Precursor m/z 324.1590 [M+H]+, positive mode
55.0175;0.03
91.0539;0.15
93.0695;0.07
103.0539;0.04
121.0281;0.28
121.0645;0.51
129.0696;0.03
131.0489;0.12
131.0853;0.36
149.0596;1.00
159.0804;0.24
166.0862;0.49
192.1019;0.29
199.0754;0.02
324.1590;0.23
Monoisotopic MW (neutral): 323.1521. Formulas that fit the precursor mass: C10H19F2N7O3 (-0.1 ppm), C20H21NO3 (-1.3 ppm), C12H23ClFN5O2 (-2.2 ppm), C17H22FNO4 (-4.8 ppm); 19 CHNOPSFCl formulas within 5 ppm. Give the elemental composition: C20H21NO3. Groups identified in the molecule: amide, benzene ring, furan. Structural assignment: c1ccc2cc(CC(C)NC(=O)c3ccccc3OCC)oc2c1. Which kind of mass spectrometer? Orbitrap ID-X. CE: NCE 15/20/60 merged.
